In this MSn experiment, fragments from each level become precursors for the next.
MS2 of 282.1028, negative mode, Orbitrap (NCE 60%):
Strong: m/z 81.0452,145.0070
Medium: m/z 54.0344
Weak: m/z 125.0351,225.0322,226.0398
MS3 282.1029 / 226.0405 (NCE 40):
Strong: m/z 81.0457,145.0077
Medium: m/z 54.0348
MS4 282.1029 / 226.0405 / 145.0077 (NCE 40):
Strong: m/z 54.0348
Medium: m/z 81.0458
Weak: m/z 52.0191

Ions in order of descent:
C11H16N5O2S-, minus C4H8 gives C7H8N5O2S-, minus C3H3N3 gives C4H5N2O2S-
{"adduct": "[M-H]-", "formula": "C11H17N5O2S", "smiles": "Cn1nccc1S(=O)(=O)Nc1cnn(C(C)(C)C)c1"}
